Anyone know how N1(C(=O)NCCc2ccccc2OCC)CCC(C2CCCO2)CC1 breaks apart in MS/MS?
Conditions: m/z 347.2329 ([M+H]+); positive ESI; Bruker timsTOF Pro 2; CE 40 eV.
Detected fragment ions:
| m/z | rel. int. |
|---|---|
| 67.054 | 5 |
| 71.049 | 12 |
| 79.055 | 5 |
| 82.065 | 5 |
| 84.081 | 5 |
| 93.070 | 8 |
| 95.086 | 8 |
| 96.082 | 9 |
| 109.102 | 7 |
| 110.098 | 7 |
| 121.066 | 20 |
| 138.129 | 58 |
| 149.097 | 6 |
| 156.139 | 100 |
| 182.118 | 8 |
| 192.102 | 5 |
CCS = 185.2
